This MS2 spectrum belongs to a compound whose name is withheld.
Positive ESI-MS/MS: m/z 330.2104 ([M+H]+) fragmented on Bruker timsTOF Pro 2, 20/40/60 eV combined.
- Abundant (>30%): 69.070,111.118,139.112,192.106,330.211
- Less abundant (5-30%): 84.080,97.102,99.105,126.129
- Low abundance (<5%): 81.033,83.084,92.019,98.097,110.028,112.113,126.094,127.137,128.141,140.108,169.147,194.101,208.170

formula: C17H31NO3S
smiles: C(C(=O)N1CCS(=O)(=O)C(CC)(CC)C1)C1CCCCCC1
name: 4-(2-cycloheptylacetyl)-2,2-diethyl-1lambda6-thiomorpholine-1,1-dione
